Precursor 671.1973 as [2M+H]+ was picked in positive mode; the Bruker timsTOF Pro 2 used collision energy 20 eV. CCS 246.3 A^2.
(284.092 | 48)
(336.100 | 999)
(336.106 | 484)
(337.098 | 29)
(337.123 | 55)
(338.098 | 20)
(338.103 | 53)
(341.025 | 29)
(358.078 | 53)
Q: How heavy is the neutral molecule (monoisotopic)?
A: 335.0940
Q: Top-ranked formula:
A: C15H17N3O4S
Q: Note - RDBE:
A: 9
